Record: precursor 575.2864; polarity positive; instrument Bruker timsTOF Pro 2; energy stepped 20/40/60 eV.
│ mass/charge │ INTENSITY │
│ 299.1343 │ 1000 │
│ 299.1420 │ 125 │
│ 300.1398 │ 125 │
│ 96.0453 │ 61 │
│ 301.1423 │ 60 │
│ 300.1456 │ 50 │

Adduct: [2M+Na]+
Neutral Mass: 276.1474
Formula: C15H20N2O3
Smiles: O=C(Nc1ccccc1N1CCCC1)C1COCCO1
